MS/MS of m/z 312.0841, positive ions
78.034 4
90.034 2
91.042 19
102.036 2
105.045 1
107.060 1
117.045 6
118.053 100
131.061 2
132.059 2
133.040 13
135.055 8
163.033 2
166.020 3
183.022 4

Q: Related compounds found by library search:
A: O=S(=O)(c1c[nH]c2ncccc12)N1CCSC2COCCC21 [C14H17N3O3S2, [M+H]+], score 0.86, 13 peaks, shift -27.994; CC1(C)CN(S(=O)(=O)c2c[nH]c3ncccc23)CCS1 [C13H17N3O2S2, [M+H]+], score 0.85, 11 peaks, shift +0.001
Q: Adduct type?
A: [M+H]+
Q: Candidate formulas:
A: C13H17N3O2S2 (+1.9 ppm), C9H18Cl2F3N3O (-3.5 ppm), C21H10FNO (+7.0 ppm), C17H13NO5 (-8.2 ppm); 59 CHNOPSFCl formulas within 10 ppm
Q: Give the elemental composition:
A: C13H17N3O2S2
Q: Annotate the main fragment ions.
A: 183.022 C7H7N2O2S+, 118.053 C7H6N2+, 117.045 C7H5N2+
Q: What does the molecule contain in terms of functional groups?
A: sulfonamide; thioether; pyridine
Q: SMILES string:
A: c1ccnc2[nH]cc(S(=O)(=O)N3CCSC(C)C3C)c12
Q: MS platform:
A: Bruker timsTOF Pro 2
Q: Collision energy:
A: 60 eV
Q: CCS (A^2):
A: 174.0
